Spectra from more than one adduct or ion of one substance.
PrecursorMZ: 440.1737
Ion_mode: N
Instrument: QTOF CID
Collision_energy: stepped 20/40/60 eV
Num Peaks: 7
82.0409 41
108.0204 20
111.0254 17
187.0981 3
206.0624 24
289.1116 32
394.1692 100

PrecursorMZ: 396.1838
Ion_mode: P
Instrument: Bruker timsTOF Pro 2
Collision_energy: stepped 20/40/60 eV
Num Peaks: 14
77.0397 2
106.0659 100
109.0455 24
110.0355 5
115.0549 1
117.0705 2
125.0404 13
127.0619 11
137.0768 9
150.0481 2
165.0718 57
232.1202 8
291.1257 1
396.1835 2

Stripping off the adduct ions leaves 395.1755 from 440.1737 as [M+HCOO]-, 395.1765 from 396.1838 as [M+H]+.
formula: C21H22FN5O2
fragments: from the [M+H]+ precursor, 165.0718 C10H10FO+; 137.0768 C9H10F+; 127.0619 C4H7N4O+; 125.0404 C7H6FO+; 109.0455 C7H6F+
name: 1-(8-fluoro-2,3,4,5-tetrahydro-1-benzoxepin-5-yl)-3-{1-[2-(pyridin-4-yl)ethyl]-1H-pyrazol-3-yl}urea
smiles: O=C(Nc1ccn(CCc2ccncc2)n1)NC1CCCOc2cc(F)ccc21
